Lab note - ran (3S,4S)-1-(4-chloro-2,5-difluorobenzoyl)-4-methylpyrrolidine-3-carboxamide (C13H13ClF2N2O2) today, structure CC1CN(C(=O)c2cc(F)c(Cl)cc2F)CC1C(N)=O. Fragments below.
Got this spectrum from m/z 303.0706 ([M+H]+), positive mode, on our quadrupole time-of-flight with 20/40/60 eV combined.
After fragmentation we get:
96.9848  56 / 112.0127  30 C6H2F2+ / 138.0556  26 C7H8NO2+ / 146.9816  295 C6H2ClF2+ / 174.9771  999 C7H2ClF2O+ / 258.0495  24 C12H11ClF2NO+ / 286.0445  285 C13H11ClF2NO2+ / 303.0711  133 C13H14ClF2N2O2+
CCS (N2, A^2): 162.4
